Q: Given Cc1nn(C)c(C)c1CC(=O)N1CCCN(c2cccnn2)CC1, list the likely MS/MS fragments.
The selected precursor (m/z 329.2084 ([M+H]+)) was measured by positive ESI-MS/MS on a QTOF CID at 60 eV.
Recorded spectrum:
- high: 123.092 [C7H11N2+]
- mid: 108.056 [C5H6N3+] 136.088 [C7H10N3+]
- low: 81.046 [C4H5N2+] 82.066 [C5H8N+] 122.072 [C6H8N3+]
